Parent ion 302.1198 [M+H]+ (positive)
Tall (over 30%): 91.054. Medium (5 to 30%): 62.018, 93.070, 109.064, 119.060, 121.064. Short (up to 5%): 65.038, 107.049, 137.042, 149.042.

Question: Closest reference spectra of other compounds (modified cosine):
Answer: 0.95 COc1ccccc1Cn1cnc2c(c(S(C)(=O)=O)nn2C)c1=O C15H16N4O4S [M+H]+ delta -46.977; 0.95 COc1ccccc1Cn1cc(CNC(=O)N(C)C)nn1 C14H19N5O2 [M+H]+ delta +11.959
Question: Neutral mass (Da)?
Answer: 301.1136
Question: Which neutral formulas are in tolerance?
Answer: C7H17F2N7O2S (-2.4 ppm), C17H19NO2S (-3.7 ppm), C14H21Cl2N3 (+4.2 ppm), C15H18F3NS (+4.4 ppm), C15H13F2N5 (-4.6 ppm); 22 CHNOPSFCl formulas within 5 ppm
Question: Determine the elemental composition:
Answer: C17H19NO2S
Question: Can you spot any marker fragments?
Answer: 91.054 = benzyl/tropylium
Question: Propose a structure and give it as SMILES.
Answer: COc1ccccc1CNC(=O)CSc1ccc(C)cc1
Question: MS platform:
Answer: Orbitrap ID-X
Question: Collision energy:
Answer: NCE 60
